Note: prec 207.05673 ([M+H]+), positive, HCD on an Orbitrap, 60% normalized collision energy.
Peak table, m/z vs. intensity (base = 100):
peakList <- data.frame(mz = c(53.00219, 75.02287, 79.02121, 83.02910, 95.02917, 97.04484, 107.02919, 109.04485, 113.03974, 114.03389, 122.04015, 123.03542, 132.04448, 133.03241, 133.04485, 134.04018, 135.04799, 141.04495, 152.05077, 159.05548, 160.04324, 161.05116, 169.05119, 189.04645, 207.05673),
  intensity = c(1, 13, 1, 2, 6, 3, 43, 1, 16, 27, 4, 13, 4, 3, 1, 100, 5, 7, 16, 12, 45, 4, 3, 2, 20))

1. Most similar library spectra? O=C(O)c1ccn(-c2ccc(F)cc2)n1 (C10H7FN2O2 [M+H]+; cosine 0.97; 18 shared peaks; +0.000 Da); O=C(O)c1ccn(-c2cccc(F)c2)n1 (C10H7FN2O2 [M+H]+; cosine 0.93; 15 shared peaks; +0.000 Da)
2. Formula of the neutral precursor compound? C10H7FN2O2
3. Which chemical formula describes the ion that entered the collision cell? C10H8FN2O2+
4. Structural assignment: O=C(O)c1ccn(-c2ccccc2F)n1
